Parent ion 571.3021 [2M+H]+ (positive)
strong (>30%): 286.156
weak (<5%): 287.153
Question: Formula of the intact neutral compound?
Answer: C16H19N3O2
Question: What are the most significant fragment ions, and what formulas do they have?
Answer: 286.156 C16H20N3O2+
Question: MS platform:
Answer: Bruker timsTOF Pro 2
Question: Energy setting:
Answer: 40 eV
Question: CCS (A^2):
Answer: 241.7
